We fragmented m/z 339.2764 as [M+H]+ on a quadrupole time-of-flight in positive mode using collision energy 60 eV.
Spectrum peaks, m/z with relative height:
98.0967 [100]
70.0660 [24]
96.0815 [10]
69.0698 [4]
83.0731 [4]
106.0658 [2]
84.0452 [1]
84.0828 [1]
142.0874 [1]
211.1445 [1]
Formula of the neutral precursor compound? C18H34N4O2
Compound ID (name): 2-methyl-N-{1'-methyl-[1,4'-bipiperidin]-4-yl}-1,4-oxazepane-4-carboxamide
Deduced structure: CC1CN(C(=O)NC2CCN(C3CCN(C)CC3)CC2)CCCO1
